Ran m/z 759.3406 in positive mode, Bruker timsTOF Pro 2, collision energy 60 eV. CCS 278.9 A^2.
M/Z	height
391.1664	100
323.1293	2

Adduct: [2M+Na]+
Neutral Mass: 368.1761
Formula: C19H21FN6O
Rdbe: 12
